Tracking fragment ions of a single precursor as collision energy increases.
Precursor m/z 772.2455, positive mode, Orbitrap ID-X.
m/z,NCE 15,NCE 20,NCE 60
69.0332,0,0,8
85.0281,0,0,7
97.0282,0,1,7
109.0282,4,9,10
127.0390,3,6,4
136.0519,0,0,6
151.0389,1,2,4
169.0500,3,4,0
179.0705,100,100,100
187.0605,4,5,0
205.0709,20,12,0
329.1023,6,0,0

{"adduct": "[M+H]+", "fragments": "205.0709 C8H13O6+, 179.0705 C10H11O3+", "formula": "C37H41NO17", "name": "Amidepsine H", "smiles": "COc1cc(C)c(C(=O)Oc2cc(C)c(C(=O)Oc3cc(C)c(C(=O)NC(C)C(=O)O)c(O)c3)c(OC3OC(CO)C(O)C(O)C3OC(C)=O)c2)c(OC)c1"}
